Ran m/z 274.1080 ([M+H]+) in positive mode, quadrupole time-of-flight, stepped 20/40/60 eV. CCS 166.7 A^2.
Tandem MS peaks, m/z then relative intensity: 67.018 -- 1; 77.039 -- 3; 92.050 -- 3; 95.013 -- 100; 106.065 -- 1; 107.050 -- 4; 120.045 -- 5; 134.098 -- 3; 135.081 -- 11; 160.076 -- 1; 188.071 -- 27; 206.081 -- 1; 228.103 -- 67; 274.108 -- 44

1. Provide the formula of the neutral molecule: C15H15NO4
2. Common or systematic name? 2-[4-(furan-3-amido)phenyl]-2-methylpropanoic acid
3. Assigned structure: CC(C)(C(=O)O)c1ccc(NC(=O)c2ccoc2)cc1
